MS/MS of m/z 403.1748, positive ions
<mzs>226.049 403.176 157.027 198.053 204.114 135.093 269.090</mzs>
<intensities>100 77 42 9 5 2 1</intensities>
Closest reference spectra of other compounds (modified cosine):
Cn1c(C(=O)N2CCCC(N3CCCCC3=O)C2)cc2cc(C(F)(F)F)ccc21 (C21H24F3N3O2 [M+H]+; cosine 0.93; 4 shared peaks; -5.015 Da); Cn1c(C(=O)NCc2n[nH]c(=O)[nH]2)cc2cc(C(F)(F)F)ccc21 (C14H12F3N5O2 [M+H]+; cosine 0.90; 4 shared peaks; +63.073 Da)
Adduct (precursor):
[M+H]+
Formulas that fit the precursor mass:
C16H19FN10O2 (-0.3 ppm), C21H21F3N4O (+1.9 ppm), C15H31FN2O5S2 (+4.2 ppm), C17H36Cl2N2S2 (-5.4 ppm); 126 CHNOPSFCl formulas within 10 ppm
Give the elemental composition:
C21H21F3N4O
Structure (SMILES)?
Cc1ccnc(N2CCN(C(=O)c3cc4cc(C(F)(F)F)ccc4n3C)CC2)c1
Instrument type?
Bruker timsTOF Pro 2
Collision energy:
stepped 20/40/60 eV
CCS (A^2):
201.2
